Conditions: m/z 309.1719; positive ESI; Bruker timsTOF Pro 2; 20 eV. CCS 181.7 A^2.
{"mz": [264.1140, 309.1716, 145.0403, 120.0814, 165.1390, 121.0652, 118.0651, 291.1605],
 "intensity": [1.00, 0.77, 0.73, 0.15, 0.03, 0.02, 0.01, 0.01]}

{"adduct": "[M+H]+", "candidate_formulas": "C18H20N4O (+3.0 ppm), C10H21F5N4O (+3.5 ppm), C10H24N6O3S (+5.1 ppm), C15H24N4OS (-8.0 ppm); 23 CHNOPSFCl formulas within 10 ppm", "formula": "C18H20N4O", "fragments": "264.1140 C16H14N3O+, 165.1390 C10H17N2+, 145.0403 C8H5N2O+, 120.0814 C8H10N+", "rdbe": "11", "smiles": "CN(C)CCc1ccc(NC(=O)c2cccc3cn[nH]c23)cc1"}
